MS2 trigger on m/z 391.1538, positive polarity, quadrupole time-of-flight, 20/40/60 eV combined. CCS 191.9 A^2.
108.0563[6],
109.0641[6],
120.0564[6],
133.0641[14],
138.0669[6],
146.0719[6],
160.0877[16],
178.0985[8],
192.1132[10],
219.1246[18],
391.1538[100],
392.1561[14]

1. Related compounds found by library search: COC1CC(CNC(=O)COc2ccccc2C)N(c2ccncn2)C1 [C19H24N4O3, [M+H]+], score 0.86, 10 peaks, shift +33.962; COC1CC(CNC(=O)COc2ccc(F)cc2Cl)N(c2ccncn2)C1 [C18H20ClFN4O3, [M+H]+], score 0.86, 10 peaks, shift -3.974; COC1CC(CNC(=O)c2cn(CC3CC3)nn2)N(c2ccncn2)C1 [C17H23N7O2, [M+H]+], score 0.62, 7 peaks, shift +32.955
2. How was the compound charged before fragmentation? [M+H]+
3. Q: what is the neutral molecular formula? C19H23ClN4O3
4. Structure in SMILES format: C1(CNC(=O)COc2ccc(Cl)cc2C)CC(OC)CN1c1ccncn1
